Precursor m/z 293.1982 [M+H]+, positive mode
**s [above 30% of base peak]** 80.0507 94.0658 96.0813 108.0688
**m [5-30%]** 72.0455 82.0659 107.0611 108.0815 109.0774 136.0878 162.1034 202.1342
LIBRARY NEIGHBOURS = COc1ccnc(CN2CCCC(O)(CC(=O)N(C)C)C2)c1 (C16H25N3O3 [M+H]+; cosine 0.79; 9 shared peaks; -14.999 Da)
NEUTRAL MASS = 292.1899
CANDIDATE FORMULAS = C13H29N2O3P (-2.2 ppm), C15H24N4O2 (+3.4 ppm), C10H25ClN8 (+6.3 ppm); 11 CHNOPSFCl formulas within 10 ppm
FORMULA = C15H24N4O2
FRAGMENTS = 108.0815 C7H10N+; 108.0688 C6H8N2+; 96.0813 C6H10N+; 94.0658 C6H8N+; 80.0507 C5H6N+
SMILES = Cc1cc(CN2CCCC(O)(CC(=O)N(C)C)C2)ncn1
INSTRUMENT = Bruker timsTOF Pro 2
COLLISION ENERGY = 60 eV
CCS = 170.9
